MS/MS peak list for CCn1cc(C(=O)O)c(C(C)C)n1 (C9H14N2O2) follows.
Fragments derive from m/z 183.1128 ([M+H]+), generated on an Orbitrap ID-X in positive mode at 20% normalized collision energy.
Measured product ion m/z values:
(97.076,8) "C5H9N2+"
(139.123,2) "C8H15N2+"
(141.066,22) "C6H9N2O2+"
(155.081,3) "C7H11N2O2+"
(183.113,100) "C9H15N2O2+"
